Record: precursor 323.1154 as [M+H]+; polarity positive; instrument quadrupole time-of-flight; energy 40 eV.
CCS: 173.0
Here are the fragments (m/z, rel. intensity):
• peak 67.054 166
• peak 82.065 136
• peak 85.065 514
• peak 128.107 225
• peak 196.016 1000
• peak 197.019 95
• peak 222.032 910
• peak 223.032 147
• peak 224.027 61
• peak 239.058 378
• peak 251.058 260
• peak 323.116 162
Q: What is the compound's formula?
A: C12H17F3N4OS
Q: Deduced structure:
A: FC(F)(F)c1nnc(N2CCN(CC3CCCO3)CC2)s1
